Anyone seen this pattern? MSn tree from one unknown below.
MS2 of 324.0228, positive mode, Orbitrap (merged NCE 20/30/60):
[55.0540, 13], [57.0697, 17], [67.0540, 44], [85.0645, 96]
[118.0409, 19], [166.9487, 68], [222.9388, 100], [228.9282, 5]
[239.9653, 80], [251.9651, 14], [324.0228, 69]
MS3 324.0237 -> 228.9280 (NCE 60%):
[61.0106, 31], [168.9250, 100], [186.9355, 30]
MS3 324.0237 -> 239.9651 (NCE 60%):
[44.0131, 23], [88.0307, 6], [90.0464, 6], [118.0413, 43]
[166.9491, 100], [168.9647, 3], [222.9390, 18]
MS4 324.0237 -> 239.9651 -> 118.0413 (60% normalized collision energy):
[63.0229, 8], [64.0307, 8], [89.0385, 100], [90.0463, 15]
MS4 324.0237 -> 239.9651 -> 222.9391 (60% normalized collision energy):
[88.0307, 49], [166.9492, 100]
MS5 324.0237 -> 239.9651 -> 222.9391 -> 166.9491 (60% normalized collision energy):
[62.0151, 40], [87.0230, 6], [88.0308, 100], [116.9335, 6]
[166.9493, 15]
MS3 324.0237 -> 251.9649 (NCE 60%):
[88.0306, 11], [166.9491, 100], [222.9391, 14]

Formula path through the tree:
C14H15BrNO3+ -(C5H8O)-> C9H7BrNO2+ -(CHBrNO)-> C8H6O+
C14H15BrNO3+ -(C5H8O)-> C9H7BrNO2+ -(H3N)-> C9H4BrO2+ -(C2O2)-> C7H4Br+
C14H15BrNO3+ -(C4H8O)-> C10H7BrNO2+
Ion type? [M+H]+
From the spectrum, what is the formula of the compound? C14H14BrNO3
Give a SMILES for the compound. O=C(NCC1CCCO1)c1cc2cc(Br)ccc2o1
